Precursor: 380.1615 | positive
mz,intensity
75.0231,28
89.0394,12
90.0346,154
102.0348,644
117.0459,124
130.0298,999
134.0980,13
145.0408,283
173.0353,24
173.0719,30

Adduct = [M+H]+
Formula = C21H21N3O4
Precursor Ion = C21H22N3O4+
Fragments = 173.0719 C10H9N2O+; 145.0408 C8H5N2O+; 130.0298 C8H4NO+; 117.0459 C7H5N2+; 102.0348 C7H4N+
Smiles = CCn1nc(C(=O)OCC(=O)Nc2c(C)cccc2C)c2ccccc2c1=O
Name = [(2,6-dimethylphenyl)carbamoyl]methyl 3-ethyl-4-oxo-3,4-dihydrophthalazine-1-carboxylate
Instrument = Bruker timsTOF Pro 2
Collision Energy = 60 eV
Ccs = 189.4
